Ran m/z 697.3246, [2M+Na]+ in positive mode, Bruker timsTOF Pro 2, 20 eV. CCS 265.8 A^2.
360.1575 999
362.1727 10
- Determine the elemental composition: C21H23NO3
